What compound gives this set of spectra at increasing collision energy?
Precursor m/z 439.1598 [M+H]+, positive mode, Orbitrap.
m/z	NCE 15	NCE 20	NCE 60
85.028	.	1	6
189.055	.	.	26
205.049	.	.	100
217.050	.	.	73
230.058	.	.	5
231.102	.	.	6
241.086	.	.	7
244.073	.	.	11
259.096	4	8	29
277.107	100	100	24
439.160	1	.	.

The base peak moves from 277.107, C15H17O5+, at the lowest energy to 205.049, C11H9O4+, at the highest.
Question: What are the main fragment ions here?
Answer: 277.107 C15H17O5+, 259.096 C15H15O4+, 244.073 C14H12O4+, 217.050 C12H9O4+, 205.049 C11H9O4+, 189.055 C11H9O3+
Question: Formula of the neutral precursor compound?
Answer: C21H26O10
Question: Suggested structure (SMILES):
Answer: Cc1cc(=O)c2c(O)c3c(cc2o1)OC(C(C)(C)OC1OC(CO)C(O)C(O)C1O)C3
Question: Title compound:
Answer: Monnieriside g
